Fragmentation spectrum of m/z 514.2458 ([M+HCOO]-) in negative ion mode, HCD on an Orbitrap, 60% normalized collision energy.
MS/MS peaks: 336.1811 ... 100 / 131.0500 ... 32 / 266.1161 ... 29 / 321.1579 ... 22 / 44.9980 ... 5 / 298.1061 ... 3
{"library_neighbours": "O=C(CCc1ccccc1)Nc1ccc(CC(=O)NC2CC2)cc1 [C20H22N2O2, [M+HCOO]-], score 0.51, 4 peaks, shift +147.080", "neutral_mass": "469.2478", "formula": "C28H31N5O2", "class": "Pyrrolopyrimidines", "smiles": "c1(O)cccc2c1CCC2N1C(=O)C(C)(C)c2cnc(Nc3cccc(CN4CCCC4)c3)nc21"}
